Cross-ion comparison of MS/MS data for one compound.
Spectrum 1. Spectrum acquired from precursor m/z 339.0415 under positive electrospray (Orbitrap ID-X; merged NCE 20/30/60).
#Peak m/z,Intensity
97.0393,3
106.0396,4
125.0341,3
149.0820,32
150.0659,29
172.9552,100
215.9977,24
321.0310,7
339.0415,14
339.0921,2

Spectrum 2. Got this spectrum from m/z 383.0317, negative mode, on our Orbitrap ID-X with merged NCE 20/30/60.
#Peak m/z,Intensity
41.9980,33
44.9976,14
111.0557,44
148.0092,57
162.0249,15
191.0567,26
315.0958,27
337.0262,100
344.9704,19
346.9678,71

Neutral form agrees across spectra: 338.0342 from 339.0415 as [M+H]+; 338.0335 from 383.0317 as [M+HCOO]-.
Formula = C14H12Cl2N4O2
Fragments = from the [M+HCOO]- precursor, 337.0262 C14H11Cl2N4O2-, 191.0567 C8H7N4O2-, 41.9980 CNO-
Smiles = O=C(NCCNC(=O)c1ccc(Cl)cc1Cl)c1cnccn1
